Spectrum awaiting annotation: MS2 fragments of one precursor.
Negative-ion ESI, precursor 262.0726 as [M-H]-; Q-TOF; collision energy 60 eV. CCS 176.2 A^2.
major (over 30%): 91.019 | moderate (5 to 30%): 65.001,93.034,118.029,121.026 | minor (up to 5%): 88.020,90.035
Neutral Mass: 263.0794
Formula: C13H13NO5
Smiles: C1Oc2ccc(C(=O)N3CCC(C(=O)O)C3)cc2O1
